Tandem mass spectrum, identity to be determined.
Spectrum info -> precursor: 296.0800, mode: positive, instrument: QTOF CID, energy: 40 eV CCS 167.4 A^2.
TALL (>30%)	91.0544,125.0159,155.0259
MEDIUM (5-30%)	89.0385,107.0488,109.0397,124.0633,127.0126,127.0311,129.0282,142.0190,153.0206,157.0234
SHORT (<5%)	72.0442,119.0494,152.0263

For [M+H]+ the neutral molecule weighs 296.0800 - 1.0073 = 295.0727.
Mass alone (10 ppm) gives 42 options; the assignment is C13H14ClN3O3, error +1.2 ppm, RDBE 8.
Formulas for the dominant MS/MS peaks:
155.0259 C8H8ClO+, loss of C5H7N3O2
152.0263 C8H7ClN+, loss of C5H8N2O3
127.0311 C7H8Cl+, loss of C6H7N3O3
125.0159 C7H6Cl+, loss of C6H9N3O3; chlorobenzyl
119.0494 C8H7O+, loss of C5H8ClN3O2
107.0488 C7H7O+, loss of C6H8ClN3O2
91.0544 C7H7+, loss of C6H8ClN3O3
89.0385 C7H5+, loss of C6H10ClN3O3
Proposed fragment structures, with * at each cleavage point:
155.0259 *COc1ccc(Cl)c(C)c1
127.0311 *c1ccc(Cl)c(C)c1
125.0159 *c1ccc(Cl)c(C)c1
119.0494 *COc1ccc(*)c(C)c1
We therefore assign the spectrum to CCc1nonc1NC(=O)COc1ccc(Cl)c(C)c1, a compound of formula C13H14ClN3O3.
